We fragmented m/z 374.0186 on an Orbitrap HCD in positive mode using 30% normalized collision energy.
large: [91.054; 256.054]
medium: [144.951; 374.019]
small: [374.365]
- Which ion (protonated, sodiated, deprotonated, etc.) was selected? [M+H]+
- Exact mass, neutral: 373.0110
- Which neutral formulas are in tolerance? C17H12ClN3OS2 (+0.8 ppm), C8H13F5N3O2PS2 (+1.7 ppm), C12H4ClF4N7O (+3.0 ppm), C10H16Cl2F3NO4S (-4.3 ppm), C15H9ClN5O3P (-4.9 ppm); 79 CHNOPSFCl formulas within 5 ppm
- Which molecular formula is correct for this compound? C17H12ClN3OS2
- Elemental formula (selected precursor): C17H13ClN3OS2+
- MS2 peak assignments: 256.054 C13H10N3OS+; 144.951 C5H2ClOS+; 91.054 C7H7+
- Do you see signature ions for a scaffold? 91.054 = benzyl/tropylium
- Structural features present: ketone; nitrile; benzene ring; thiophene; aryl chloride
- Write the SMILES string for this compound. O=C(c1ccc(Cl)s1)c1sc(NCc2ccccc2)c(C#N)c1N
